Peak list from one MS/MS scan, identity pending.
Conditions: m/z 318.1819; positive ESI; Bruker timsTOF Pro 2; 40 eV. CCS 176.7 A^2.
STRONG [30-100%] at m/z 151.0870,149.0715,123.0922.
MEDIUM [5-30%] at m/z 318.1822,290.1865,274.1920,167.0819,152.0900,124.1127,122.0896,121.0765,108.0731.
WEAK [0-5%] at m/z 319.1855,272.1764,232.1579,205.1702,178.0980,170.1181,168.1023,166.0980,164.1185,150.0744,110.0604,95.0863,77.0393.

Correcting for [M+H]+, the parent compound comes out at 318.1819 - 1.0073 = 317.1746 Da.
For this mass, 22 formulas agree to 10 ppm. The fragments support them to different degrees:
C17H23N3O3 +2.2 ppm, 87%
C11H24N7O2P +5.4 ppm, 83%
C10H20FN9O2 +7.0 ppm, 81%
Note: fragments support C17H23N3O3 best. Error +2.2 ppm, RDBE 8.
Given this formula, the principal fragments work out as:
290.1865 C16H24N3O2+, loss of carbon monoxide (CO)
274.1920 C16H24N3O+, loss of carbon dioxide (CO2)
151.0870 C8H11N2O+, loss of C9H13NO2
149.0715 C8H9N2O+, loss of C9H15NO2
124.1127 C8H14N+, loss of C9H10N2O3
123.0922 C7H11N2+, loss of C10H13NO3
121.0765 C7H9N2+, loss of C10H15NO3
The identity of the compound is CCc1nnc(C)cc1C(=O)N1C(C(=O)O)CC2CCCCC21, formula C17H23N3O3.
